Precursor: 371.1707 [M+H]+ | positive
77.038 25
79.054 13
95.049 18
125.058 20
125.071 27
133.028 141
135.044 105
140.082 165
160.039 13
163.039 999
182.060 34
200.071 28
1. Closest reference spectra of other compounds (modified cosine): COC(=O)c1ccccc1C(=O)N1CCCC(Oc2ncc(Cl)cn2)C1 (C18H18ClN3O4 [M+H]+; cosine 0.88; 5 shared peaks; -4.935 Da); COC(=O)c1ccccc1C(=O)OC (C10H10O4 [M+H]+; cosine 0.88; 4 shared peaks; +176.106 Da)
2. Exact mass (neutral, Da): 370.1641
3. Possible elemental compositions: C15H26F3N2O3P (+0.3 ppm), C14H23ClN8O2 (+0.5 ppm), C19H22N4O4 (-1.8 ppm); 39 CHNOPSFCl formulas within 5 ppm
4. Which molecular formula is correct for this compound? C19H22N4O4
5. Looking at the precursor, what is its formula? C19H23N4O4+
6. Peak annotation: 182.060 C12H8NO+, 163.039 C9H7O3+, 140.082 C6H10N3O+, 135.044 C8H7O2+, 133.028 C8H5O2+
7. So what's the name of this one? methyl 2-(3-{[6-(dimethylamino)pyridazin-3-yl]oxy}pyrrolidine-1-carbonyl)benzoate
8. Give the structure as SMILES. COC(=O)c1ccccc1C(=O)N1CCC(Oc2ccc(N(C)C)nn2)C1
9. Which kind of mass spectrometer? Orbitrap ID-X
10. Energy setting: 60% (normalized)
